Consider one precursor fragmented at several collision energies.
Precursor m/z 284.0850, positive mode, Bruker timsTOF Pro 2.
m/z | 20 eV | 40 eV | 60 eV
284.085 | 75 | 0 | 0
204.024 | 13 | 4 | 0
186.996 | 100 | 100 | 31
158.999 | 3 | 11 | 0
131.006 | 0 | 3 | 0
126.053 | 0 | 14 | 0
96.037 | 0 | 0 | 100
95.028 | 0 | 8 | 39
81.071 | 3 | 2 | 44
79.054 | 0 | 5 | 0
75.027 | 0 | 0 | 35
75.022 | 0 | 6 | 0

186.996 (C8H5ClFO2+) dominates at low energy and 96.037 (C6H5F+) at high energy.
Selected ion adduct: [M+H-H2O]+
Give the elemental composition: C14H17ClFNO3
Top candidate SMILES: COc1cc(Cl)c(F)c(C(=O)NCC2CCCC2O)c1
